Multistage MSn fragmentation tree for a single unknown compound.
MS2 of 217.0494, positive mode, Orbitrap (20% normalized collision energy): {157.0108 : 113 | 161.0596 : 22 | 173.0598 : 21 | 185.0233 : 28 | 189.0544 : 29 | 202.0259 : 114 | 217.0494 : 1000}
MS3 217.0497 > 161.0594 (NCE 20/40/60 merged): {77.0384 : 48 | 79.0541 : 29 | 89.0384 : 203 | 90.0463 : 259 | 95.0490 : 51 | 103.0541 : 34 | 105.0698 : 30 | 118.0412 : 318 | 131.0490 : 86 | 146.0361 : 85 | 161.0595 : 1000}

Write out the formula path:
C12H9O4+ -(C2O2)-> C10H9O2+
adduct: [M+H]+
formula: C12H8O4
class: Furanocoumarins
name: methoxsalen
smiles: COc1c2occc2cc2ccc(=O)oc12
